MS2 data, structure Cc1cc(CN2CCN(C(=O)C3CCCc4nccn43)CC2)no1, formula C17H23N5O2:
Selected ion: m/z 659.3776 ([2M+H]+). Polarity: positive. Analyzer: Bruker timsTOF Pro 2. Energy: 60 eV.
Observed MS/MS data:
strong at m/z 247.154 [C13H19N4O+] 330.192 [C17H24N5O2+].
medium at m/z 119.057 167.117 [C9H15N2O+] 192.115 [C10H14N3O+].
